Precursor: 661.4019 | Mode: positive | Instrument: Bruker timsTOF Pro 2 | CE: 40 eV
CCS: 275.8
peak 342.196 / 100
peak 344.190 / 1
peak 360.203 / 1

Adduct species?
[2M+Na]+
Which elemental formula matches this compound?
C18H26FN3O
